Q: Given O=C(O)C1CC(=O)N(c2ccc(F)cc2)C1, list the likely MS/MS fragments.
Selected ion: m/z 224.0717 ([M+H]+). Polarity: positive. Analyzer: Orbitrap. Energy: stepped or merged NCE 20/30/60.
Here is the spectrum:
m/e	124.0553	224.0716	97.0444	178.0660	96.0366	122.0397	113.0393
Relative	100	52	11	11	10	3	3
annotation	C7H7FN+	C11H11FNO3+	C6H6F+	C10H9FNO+	C6H5F+	C7H5FN+	-
